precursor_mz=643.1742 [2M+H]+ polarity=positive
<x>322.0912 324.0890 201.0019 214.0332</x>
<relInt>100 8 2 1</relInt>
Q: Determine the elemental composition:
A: C16H16FNO3S
Q: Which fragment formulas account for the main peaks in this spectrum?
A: 322.0912 C16H17FNO3S+
Q: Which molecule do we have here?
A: 2-fluoro-5-methanesulfonyl-N-methyl-N-(3-methylphenyl)benzamide
Q: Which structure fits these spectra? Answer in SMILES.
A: Cc1cccc(N(C)C(=O)c2cc(S(C)(=O)=O)ccc2F)c1
Q: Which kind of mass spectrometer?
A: Bruker timsTOF Pro 2
Q: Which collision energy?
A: 40 eV
Q: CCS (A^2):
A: 232.3
